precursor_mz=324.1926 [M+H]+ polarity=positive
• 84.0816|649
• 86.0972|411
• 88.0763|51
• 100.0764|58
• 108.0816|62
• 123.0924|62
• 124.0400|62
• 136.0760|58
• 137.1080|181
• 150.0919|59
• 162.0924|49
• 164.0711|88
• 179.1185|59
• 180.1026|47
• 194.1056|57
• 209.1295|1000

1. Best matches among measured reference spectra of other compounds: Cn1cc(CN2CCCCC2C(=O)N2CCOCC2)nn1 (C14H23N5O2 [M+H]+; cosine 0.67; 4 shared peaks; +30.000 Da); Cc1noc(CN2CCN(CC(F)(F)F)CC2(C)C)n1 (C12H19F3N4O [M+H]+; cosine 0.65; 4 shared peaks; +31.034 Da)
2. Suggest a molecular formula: C16H25N3O4
3. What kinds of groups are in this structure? amide, secondary amine, morpholine
4. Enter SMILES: CC(C)C(NCc1noc2c1COCC2)C(=O)N1CCOCC1
5. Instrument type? Bruker timsTOF Pro 2
6. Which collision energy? 40 eV
7. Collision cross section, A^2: 178.1
